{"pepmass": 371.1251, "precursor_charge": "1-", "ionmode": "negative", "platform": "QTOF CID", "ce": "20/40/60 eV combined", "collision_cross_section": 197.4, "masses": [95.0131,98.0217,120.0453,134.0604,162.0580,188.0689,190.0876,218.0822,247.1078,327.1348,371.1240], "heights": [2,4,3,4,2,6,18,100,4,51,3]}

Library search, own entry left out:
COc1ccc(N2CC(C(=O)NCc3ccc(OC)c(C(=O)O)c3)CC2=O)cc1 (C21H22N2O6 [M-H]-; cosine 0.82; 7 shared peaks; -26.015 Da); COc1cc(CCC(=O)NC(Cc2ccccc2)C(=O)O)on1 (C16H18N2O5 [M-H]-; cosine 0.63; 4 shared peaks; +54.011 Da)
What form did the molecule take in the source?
[M-H]-
Neutral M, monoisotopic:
372.1321
Formulas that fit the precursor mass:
C19H20N2O6 (+0.6 ppm), C12H17F5N6O2 (-2.5 ppm), C20H16N6O2 (-2.9 ppm); 111 CHNOPSFCl formulas within 10 ppm
So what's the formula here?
C19H20N2O6
What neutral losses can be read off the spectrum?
CO2 (carbon dioxide) to 327.1348
Which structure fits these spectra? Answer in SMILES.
c1ccc(CN2CC(C(=O)NCc3ccc(OC)c(C(=O)O)c3)CC2=O)o1
